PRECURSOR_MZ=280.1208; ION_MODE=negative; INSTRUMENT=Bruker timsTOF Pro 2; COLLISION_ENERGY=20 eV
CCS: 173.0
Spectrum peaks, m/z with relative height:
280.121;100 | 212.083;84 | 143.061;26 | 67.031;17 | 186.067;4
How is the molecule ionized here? [M-H]-. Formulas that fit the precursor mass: C15H15N5O (+1.5 ppm), C7H16F5N5O (+2.0 ppm), C11H20FNO6 (+2.2 ppm); 18 CHNOPSFCl formulas within 10 ppm. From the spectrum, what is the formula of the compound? C15H15N5O. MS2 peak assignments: 212.083 C12H10N3O-; 186.067 C10H8N3O-; 143.061 C9H7N2-; 67.031 C3H3N2-. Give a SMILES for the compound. O=C(NCCn1ccnc1)c1cc(-c2ccccc2)[nH]n1.
